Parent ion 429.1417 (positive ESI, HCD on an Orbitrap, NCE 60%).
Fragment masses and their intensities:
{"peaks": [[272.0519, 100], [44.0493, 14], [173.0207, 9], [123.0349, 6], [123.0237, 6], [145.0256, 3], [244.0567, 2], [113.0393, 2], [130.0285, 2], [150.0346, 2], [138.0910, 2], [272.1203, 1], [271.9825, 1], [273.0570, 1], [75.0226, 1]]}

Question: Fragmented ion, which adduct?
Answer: [M+H]+
Question: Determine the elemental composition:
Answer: C23H19F3N2O3
Question: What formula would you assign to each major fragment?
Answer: 272.0519 C15H8F2NO2+; 173.0207 C8H4F3O+; 145.0256 C7H4F3+; 44.0493 C2H6N+
Question: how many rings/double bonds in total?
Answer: 14
Question: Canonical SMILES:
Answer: O=C(NCCOc1ccccc1)c1ccccc1NC(=O)c1ccccc1C(F)(F)F
Question: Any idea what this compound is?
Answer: N-(2-phenoxyethyl)-2-{[2-(trifluoromethyl)benzoyl]amino}benzamide
